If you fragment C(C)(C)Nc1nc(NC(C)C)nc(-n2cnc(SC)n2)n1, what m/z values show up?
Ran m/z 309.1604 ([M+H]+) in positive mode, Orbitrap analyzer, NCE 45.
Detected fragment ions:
68.024 (38)
89.016 (18)
110.046 (21)
110.071 (17)
128.056 (9)
137.057 (70)
152.068 (22)
152.093 (22)
158.049 (17)
183.045 (66)
194.115 (12)
198.055 (24)
208.040 (33)
225.067 (100)
267.113 (30)
309.161 (9)
